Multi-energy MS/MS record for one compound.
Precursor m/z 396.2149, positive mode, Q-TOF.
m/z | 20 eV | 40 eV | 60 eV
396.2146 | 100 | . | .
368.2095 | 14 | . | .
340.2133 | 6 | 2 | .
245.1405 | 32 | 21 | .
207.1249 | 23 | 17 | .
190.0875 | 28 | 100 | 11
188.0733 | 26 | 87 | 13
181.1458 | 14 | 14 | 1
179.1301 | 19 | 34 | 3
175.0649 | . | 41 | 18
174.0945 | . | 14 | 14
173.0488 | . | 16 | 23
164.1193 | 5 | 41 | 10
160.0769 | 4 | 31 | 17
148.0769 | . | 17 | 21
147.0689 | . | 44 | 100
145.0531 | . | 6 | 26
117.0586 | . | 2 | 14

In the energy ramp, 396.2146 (C20H26N7O2+) starts as the base peak and 147.0689 (C7H7N4+) ends as it.
ADDUCT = [M+H]+
FRAGMENTS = 245.1405 C13H17N4O+; 207.1249 C10H15N4O+; 181.1458 C9H17N4+; 179.1301 C9H15N4+; 175.0649 C8H7N4O+; 164.1193 C9H14N3+; 147.0689 C7H7N4+; 145.0531 C7H5N4+
FORMULA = C20H25N7O2
SMILES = CCc1nc(C2CCN(C(=O)c3nnn(-c4ccc(OC)cc4)c3C)CC2)n[nH]1
